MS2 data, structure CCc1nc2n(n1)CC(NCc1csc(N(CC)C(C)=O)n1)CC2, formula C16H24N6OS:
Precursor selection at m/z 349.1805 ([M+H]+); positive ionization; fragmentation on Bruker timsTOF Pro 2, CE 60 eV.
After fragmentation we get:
<pre>
70.995: 14
73.011: 14
86.006: 14
100.022: 23
113.017: 47
114.037: 30
128.017: 35
141.049: 100
</pre>
Ion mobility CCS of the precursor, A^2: 174.0
